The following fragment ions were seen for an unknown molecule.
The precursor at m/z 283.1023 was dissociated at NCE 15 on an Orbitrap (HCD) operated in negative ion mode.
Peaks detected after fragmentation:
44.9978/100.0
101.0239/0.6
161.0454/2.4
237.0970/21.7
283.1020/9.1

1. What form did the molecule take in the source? [M+HCOO]-
2. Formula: C9H18O7
3. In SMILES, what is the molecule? C1(O)C(O)C(CO)OC(OCC(C)O)C1O
4. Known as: 2-Hydroxypropyl beta-D-glucopyranoside
